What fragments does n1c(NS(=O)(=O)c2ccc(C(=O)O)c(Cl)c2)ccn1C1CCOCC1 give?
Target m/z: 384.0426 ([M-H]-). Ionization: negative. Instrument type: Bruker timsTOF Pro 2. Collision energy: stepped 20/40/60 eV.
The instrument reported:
dominant, above 30% of base peak: 304.077 [C14H14N3O3S-]
intermediate, 5-30%: 138.986 [C6H3O2S-], 220.019 [C9H6N3O2S-], 255.996 [C9H7ClN3O2S-], 340.054 [C14H15ClN3O3S-]
minor, below 5%: 174.963 [C6H4ClO2S-]
Collision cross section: 176.9
